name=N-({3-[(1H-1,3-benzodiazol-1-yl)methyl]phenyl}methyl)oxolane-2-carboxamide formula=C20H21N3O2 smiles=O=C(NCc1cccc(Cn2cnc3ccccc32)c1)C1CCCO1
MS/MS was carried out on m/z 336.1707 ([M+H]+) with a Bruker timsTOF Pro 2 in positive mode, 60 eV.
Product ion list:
[71.049,8]; [77.039,18]; [79.054,16]; [91.055,10]; [93.070,2]; [103.054,15]; [105.070,100]; [115.055,2]; [117.070,5]; [119.049,6]; [119.073,2]; [120.081,13]; [128.062,8]; [143.086,4]; [144.082,3]; [160.076,7]; [161.097,3]; [205.076,2]; [206.083,3]
CCS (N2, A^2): 180.5
